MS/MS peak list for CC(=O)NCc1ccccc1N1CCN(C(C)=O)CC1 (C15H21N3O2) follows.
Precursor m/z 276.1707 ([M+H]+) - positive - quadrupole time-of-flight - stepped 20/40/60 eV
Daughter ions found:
118.0656 0.14 C8H8N+
120.0812 0.24 C8H10N+
146.0968 0.20 C10H12N+
174.1158 0.26 C11H14N2+
175.1236 0.37 C11H15N2+
205.1344 0.49 C12H17N2O+
217.1345 1.00 C13H17N2O+
276.1717 0.40 C15H22N3O2+
